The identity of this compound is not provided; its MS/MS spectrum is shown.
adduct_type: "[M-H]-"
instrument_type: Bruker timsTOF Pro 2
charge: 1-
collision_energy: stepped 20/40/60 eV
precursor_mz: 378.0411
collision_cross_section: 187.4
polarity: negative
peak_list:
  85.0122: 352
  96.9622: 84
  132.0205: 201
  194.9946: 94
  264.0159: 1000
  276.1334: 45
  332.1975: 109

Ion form [M-H]-; neutral M computed as 378.0411 + 1.0073 = 379.0484.
Of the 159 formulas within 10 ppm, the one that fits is C13H13ClF3N5OS (+0.6 ppm, RDBE 8).
Product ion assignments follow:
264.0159 C9H6ClF3N3O-, loss of C4H6N2S
194.9946 C6H3ClF3N2-, loss of C7H9N3OS
Solution: N-(2-{[3-chloro-5-(trifluoromethyl)pyridin-2-yl]amino}ethyl)-4-ethyl-1,2,3-thiadiazole-5-carboxamide (C13H13ClF3N5OS), SMILES CCc1nnsc1C(=O)NCCNc1ncc(C(F)(F)F)cc1Cl.
